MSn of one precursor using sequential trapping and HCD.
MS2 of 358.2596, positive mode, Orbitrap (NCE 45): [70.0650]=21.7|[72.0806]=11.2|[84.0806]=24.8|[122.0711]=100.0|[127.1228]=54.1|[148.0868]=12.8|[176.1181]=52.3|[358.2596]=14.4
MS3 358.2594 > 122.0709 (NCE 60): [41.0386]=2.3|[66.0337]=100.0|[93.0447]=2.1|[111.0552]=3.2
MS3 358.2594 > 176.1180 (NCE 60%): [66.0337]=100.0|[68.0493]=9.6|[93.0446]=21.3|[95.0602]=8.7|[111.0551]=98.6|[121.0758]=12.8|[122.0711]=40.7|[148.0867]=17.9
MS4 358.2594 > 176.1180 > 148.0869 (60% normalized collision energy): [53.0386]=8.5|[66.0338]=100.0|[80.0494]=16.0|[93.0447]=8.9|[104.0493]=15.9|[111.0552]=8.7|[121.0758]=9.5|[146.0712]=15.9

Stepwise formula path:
C20H32N5O+ -(C14H24N2O)-> C6H8N3+
C20H32N5O+ -(C10H18N2O)-> C10H14N3+ -(C2H4)-> C8H10N3+
Adduct: [M+H]+
Formula: C20H31N5O
Smiles: CCN1CCN(CC#CCOC2CCN(c3cncc(C)n3)CC2)CC1
